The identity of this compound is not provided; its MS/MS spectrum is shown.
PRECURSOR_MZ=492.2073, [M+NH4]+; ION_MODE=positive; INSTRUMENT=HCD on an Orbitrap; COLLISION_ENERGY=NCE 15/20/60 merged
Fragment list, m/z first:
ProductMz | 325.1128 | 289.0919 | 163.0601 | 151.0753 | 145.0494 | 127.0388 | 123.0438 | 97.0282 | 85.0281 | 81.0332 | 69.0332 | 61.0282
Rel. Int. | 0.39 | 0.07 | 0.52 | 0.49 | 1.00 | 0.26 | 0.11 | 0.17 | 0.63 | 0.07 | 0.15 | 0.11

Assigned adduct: [M+NH4]+. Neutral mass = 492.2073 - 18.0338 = 474.1735 Da.
Considering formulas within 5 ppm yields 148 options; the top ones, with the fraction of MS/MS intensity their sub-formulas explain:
C15H23FN10O7 -0.1 ppm, 100%
C21H30O12 -0.5 ppm, 100%
C17H26F4N4O7 -0.6 ppm, 100%
Result: C21H30O12 (-0.5 ppm, RDBE 7). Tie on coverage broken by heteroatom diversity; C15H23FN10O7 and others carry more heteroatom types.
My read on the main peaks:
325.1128 C12H21O10+, loss of C9H13NO2
163.0601 C6H11O5+, loss of C15H23NO7
151.0753 C9H11O2+, loss of C12H23NO10
145.0494 C6H9O4+, loss of C15H25NO8
127.0388 C6H7O3+, loss of C15H27NO9
123.0438 C7H7O2+, loss of C14H27NO10
97.0282 C5H5O2+, loss of C16H29NO10
85.0281 C4H5O2+, loss of C17H29NO10
69.0332 C4H5O+, loss of C17H29NO11
Rough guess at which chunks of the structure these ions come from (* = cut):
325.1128 *C1OC(COC2OC(CO)C(O)C(O)C2O)C(O)C(O)C1O
163.0601 *C1OC(CO)C(O)C(O)C1O
151.0753 *Oc1ccc(CC=C)cc1O
123.0438 *Cc1ccc(O*)c(O)c1
Formula C21H30O12 - structure C=CCc1ccc(OC2OC(COC3OC(CO)C(O)C(O)C3O)C(O)C(O)C2O)c(O)c1.
